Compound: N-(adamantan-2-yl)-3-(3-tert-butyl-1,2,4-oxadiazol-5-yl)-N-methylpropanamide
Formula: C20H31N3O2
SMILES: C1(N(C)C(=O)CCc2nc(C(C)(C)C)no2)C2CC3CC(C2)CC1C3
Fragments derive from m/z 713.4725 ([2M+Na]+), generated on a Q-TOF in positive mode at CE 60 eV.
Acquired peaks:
147.0166 12 C5H4N2NaO2+
270.1463 7
312.1692 4 C16H23N3NaO2+
368.2319 100 C20H31N3NaO2+
